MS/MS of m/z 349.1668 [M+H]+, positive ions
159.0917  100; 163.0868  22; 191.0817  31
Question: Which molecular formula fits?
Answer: C20H20N4O2
Question: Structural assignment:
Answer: Cc1cc(NC(=O)C(C)n2nc3c(cc2=O)CCC3)c2ccccc2n1
Question: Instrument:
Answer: Orbitrap ID-X
Question: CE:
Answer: NCE 30%
